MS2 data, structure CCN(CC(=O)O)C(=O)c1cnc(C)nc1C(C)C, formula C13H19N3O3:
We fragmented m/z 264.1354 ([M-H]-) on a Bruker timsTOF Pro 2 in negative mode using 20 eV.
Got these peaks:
high: 220.1458
mid: 135.0925	218.1302	264.1365
low: 176.0832	189.0917	191.1062
